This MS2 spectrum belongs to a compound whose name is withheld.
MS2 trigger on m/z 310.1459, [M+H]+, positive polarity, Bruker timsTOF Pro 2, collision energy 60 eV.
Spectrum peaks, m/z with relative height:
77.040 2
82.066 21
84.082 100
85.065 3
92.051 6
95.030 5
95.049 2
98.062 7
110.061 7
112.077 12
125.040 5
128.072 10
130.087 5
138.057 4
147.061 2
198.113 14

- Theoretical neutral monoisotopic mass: 309.1376
- What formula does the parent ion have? C16H21FNO4+
- Annotated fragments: 112.077 C6H10NO+, 84.082 C5H10N+, 82.066 C5H8N+
- Label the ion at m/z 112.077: C6H10NO+
- For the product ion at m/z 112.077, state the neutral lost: C10H11FO3
- Molecular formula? C16H20FNO4
- From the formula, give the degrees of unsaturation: 7
- What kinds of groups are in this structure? carboxylic acid, amide, benzene ring, pyrrolidine, aryl fluoride
- SMILES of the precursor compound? CC1(C(=O)O)CCN(C(=O)CCCOc2cccc(F)c2)C1
- Name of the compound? 1-[4-(3-fluorophenoxy)butanoyl]-3-methylpyrrolidine-3-carboxylic acid
